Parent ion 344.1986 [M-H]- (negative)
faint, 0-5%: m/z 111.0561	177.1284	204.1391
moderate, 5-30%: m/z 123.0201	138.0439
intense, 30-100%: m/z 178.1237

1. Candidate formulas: C19H27N3O3 (+1.8 ppm), C18H32ClNO3 (-3.5 ppm), C14H28ClN7O (+4.3 ppm), C13H29F2N3O5 (-4.8 ppm); 27 CHNOPSFCl formulas within 10 ppm
2. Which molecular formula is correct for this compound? C19H27N3O3
3. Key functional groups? amide
4. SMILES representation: Cc1noc(C)c1NC(=O)CCNC(=O)C12CC3CC(CC(C3)C1)C2
5. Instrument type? Bruker timsTOF Pro 2
6. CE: 60 eV
7. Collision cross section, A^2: 188.6
